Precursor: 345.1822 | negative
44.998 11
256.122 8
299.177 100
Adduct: [M+HCOO]-
Candidate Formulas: C10H26ClFN6O (-0.2 ppm), C18H24N2O2 (+0.7 ppm), C15H28ClF3 (+2.8 ppm); 10 CHNOPSFCl formulas within 5 ppm
Formula: C18H24N2O2
Smiles: CC(C)Oc1ccc(NC(=O)C(C(C)C)n2cccc2)cc1
Instrument: Orbitrap ID-X
Collision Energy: NCE 20%
